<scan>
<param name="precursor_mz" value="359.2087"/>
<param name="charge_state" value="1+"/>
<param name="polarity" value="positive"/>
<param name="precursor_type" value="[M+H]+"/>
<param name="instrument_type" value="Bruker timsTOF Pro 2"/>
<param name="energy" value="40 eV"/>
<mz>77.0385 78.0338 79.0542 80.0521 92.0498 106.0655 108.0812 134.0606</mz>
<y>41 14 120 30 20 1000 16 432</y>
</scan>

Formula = C19H26N4O3
Groups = amide
Smiles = C1CC1n1cccc1C(=O)NC(c1nc(C(C)C)no1)C1CCOCC1
